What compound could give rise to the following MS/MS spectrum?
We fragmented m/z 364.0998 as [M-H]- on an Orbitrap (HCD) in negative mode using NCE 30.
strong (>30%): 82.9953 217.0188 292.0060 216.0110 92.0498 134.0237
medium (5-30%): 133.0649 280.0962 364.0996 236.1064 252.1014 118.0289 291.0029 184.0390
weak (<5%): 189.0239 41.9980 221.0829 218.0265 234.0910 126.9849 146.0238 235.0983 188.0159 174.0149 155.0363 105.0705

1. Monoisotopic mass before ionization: 365.1086
2. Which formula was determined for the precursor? C21H18NO3S-
3. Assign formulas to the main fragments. 217.0188 C11H7NO2S-; 216.0110 C11H6NO2S-; 82.9953 C4H3S-
4. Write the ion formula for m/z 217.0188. C11H7NO2S-
5. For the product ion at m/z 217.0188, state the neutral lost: C10H11O
6. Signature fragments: 41.9980 = cyanate
7. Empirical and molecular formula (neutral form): C21H19NO3S
8. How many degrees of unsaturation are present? 13
9. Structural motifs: amide; ketone; benzene ring; thiophene
10. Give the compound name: N-[3-[2-(3,4-dimethylphenyl)-2-oxoethoxy]phenyl]thiophene-2-carboxamide
11. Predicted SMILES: Cc1ccc(C(=O)COc2cccc(NC(=O)c3cccs3)c2)cc1C
